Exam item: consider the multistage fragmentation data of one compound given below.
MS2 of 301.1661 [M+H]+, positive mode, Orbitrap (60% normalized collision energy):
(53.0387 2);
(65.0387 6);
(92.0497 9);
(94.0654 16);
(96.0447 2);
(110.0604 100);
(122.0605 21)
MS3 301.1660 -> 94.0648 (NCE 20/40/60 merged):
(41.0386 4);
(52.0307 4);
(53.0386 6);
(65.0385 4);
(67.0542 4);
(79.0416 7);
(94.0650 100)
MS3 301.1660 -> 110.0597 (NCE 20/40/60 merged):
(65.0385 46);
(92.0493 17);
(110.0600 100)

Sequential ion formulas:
C16H21N4O2+ -(C10H13N3O2)-> C6H8N+
C16H21N4O2+ -(C10H13N3O)-> C6H8NO+
{"formula": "C16H20N4O2", "smiles": "COc1ncccc1CN(C)C(=O)c1n[nH]c2c1CCCC2", "name": "N-[(2-METHOXYPYRIDIN-3-YL)METHYL]-N-METHYL-4,5,6,7-TETRAHYDRO-1H-INDAZOLE-3-CARBOXAMIDE"}
